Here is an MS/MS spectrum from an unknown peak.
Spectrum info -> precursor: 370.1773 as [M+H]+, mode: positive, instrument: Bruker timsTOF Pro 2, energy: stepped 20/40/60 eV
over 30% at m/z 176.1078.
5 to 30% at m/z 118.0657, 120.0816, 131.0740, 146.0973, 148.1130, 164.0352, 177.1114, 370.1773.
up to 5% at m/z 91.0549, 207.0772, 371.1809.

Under [M+H]+, neutral M equals 370.1773 - 1.0073 = 369.1700 Da.
Tolerance 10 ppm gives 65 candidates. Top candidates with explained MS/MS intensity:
C17H24FN3O5 +0.1 ppm, 97%
C20H23N3O4 +3.2 ppm, 97%
C14H24N7O3P +6.0 ppm, 97%
C17H27N3O4S -6.0 ppm, 97%
Rather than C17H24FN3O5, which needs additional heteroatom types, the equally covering C20H23N3O4 is selected (+3.2 ppm, RDBE 11).
Interpreting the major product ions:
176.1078 C11H14NO+, loss of C9H10N2O3
164.0352 C8H6NO3+, loss of C12H18N2O
148.1130 C10H14N+, loss of C10H10N2O4
146.0973 C10H12N+, loss of C10H12N2O4
118.0657 C8H8N+, loss of C12H16N2O4
Structural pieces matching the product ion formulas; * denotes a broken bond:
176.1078 *Cc1ccccc1N1CCOCC1
164.0352 *C(=O)c1ccc(C)c([N+](=O)[O-])c1
118.0657 *c1ccccc1CN(*)C
Our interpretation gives N,4-dimethyl-N-{[2-(morpholin-4-yl)phenyl]methyl}-3-nitrobenzamide (C20H23N3O4): Cc1ccc(C(=O)N(C)Cc2ccccc2N2CCOCC2)cc1[N+](=O)[O-]
